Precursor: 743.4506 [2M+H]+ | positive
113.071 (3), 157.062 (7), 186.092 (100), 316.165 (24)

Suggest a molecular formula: C21H29N3O3. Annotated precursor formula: C42H59N6O6+. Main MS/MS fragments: 316.165 C17H22N3O3+, 186.092 C12H12NO+, 157.062 C6H9N2O3+. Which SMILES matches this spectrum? CCCn1cc(C(=O)N2CCN(C(=O)OC(C)(C)C)CC2)c2ccccc21. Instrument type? Bruker timsTOF Pro 2. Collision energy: 60 eV. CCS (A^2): 291.5.
